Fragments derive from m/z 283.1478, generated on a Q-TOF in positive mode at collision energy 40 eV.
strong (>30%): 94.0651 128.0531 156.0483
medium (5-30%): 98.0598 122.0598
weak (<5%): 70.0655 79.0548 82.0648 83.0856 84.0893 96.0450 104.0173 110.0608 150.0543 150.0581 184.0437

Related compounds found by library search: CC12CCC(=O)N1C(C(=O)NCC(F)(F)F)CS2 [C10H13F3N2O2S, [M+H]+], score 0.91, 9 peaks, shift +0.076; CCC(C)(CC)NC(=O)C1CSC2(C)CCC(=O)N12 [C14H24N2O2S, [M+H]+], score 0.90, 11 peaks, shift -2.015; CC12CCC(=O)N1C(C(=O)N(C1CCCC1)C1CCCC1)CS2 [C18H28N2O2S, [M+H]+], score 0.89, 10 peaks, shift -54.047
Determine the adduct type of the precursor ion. [M+H]+
Possible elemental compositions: C14H22N2O2S (+1.2 ppm), C13H24ClFO3 (+2.6 ppm), C9H17F3N6O (-3.8 ppm), C11H20F2N2O4 (+5.0 ppm); 23 CHNOPSFCl formulas within 10 ppm
Which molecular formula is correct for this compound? C14H22N2O2S
Detected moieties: amide; lactam; thioether
2D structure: CCC1(NC(=O)C2CSC3(C)CCC(=O)N23)CCC1
Structure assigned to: N-(1-ethylcyclobutyl)-7a-methyl-5-oxo-hexahydropyrrolo[2,1-b][1,3]thiazole-3-carboxamide
